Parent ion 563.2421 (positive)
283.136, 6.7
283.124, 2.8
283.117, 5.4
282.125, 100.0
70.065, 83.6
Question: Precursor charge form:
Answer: [2M+H]+
Question: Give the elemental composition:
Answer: C13H16FN3O3
Question: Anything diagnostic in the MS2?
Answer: 70.065 = pyrrolinium (proline/pyrrolidine immonium)
Question: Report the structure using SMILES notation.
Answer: COC(=O)Nc1cc(NC(=O)C2CCCN2)ccc1F
Question: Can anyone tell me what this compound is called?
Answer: methyl N-[2-fluoro-5-(pyrrolidine-2-amido)phenyl]carbamate
Question: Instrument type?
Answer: Bruker timsTOF Pro 2
Question: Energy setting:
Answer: 40 eV
Question: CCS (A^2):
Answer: 225.2
